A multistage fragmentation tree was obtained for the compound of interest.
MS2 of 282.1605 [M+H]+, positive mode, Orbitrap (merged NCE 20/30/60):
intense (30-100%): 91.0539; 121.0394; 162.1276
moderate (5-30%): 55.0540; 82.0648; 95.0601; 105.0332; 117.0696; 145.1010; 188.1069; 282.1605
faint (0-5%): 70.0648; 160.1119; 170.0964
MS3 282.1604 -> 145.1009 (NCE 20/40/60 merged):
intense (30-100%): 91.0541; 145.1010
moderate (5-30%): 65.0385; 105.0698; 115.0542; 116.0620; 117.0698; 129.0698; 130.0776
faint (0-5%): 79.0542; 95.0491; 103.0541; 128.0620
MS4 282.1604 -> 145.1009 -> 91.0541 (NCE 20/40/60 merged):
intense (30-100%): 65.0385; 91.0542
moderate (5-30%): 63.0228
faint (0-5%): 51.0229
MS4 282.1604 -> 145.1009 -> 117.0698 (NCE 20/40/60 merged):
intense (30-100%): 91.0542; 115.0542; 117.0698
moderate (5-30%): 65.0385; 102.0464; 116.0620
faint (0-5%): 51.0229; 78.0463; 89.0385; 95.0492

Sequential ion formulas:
C17H20N3O+ -(C6H7N3O)-> C11H13+ -(C4H6)-> C7H7+
C17H20N3O+ -(C6H7N3O)-> C11H13+ -(C2H4)-> C9H9+
Composition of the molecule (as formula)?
C17H19N3O
What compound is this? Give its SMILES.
O=C(Nc1ccncc1)N1CCCCC1c1ccccc1
